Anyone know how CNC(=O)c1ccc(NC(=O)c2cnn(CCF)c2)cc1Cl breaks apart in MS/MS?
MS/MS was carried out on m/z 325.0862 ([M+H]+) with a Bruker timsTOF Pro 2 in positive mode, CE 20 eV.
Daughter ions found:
m/z (Th);I
141.0462;29
154.9903;2
268.0655;7
294.0448;66
325.0870;100
